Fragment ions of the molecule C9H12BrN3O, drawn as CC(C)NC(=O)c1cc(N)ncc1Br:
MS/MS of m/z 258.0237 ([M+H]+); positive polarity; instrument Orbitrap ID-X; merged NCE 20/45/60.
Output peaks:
Masse 67.0417 Int. 14; Masse 76.0182 Int. 3; Masse 93.0448 Int. 2; Masse 94.0526 Int. 45; Masse 137.0585 Int. 3; Masse 155.9445 Int. 12; Masse 172.9712 Int. 44; Masse 173.9552 Int. 20; Masse 188.9660 Int. 2; Masse 200.9661 Int. 2; Masse 215.9770 Int. 23; Masse 258.0239 Int. 100
